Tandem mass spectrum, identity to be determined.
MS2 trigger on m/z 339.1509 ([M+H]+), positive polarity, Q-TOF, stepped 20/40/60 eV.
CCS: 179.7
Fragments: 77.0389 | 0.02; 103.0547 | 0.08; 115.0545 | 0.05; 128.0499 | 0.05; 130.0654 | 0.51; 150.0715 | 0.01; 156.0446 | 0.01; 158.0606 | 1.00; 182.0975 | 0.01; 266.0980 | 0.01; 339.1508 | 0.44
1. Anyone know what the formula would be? C20H19FN2O2
2. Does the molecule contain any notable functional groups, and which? tertiary amine; benzene ring; pyridine; morpholine; aryl fluoride
3. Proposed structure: O=c1[nH]c2ccccc2cc1CN1CCOC(c2ccccc2F)C1
